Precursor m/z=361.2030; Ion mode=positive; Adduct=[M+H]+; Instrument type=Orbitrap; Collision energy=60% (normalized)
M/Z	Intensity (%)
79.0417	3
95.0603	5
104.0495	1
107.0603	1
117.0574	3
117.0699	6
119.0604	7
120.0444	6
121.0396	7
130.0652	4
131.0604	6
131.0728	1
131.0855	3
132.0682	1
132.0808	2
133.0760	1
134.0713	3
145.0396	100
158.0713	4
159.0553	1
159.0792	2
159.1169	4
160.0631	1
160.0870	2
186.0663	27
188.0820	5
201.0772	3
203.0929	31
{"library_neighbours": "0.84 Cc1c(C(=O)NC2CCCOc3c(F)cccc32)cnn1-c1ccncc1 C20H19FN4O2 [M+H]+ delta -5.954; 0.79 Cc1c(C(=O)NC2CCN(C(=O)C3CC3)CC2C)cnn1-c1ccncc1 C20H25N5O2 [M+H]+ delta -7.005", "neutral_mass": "360.1950", "candidate_formulas": "C9H23F3N10O2 (-0.1 ppm), C22H24N4O (+2.0 ppm), C12H22F2N10O (+3.1 ppm), C18H32O5S (-3.7 ppm), C16H26F2N4O3 (-4.4 ppm); 26 CHNOPSFCl formulas within 5 ppm", "formula": "C22H24N4O", "fragments": "203.0929 C10H11N4O+, 186.0663 C10H8N3O+, 117.0699 C9H9+", "groups": "amide; benzene ring; pyridine; pyrazole", "smiles": "Cc1c(C(=O)NC(C)c2ccc3c(c2)CCCC3)cnn1-c1ccncc1"}
